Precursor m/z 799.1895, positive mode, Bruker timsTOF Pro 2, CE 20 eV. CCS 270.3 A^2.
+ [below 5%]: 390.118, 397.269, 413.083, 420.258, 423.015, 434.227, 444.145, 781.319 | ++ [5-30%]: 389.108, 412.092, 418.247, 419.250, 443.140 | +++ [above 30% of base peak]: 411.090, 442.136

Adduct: [2M+Na]+. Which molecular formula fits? C18H17FN4O3S. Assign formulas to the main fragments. 411.090 C18H17FN4NaO3S+.
